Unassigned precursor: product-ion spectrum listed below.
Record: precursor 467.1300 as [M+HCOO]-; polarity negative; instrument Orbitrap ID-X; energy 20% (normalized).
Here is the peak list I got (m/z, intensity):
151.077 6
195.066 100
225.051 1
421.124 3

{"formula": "C19H22N2O9", "name": "kipukasin E", "smiles": "COc1cc(C)c(C(=O)OC2C(O)C(CO)OC2n2ccc(=O)[nH]c2=O)c(OC)c1"}
